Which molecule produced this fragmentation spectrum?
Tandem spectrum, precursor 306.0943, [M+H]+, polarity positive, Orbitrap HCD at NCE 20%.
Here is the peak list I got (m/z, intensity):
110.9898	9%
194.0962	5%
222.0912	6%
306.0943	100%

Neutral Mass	305.0874
Precursor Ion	C19H16NOS+
Fragments	222.0912 C15H12NO+, 194.0962 C14H12N+, 110.9898 C5H3OS+
Formula	C19H15NOS
Rdbe	13
Groups	amide; benzene ring; thiophene
Smiles	O=C(c1cccs1)N1c2ccccc2CCc2ccccc21
Name	5-(2-Thienylcarbonyl)-10,11-dihydro-5H-dibenzo[b,f]azepine
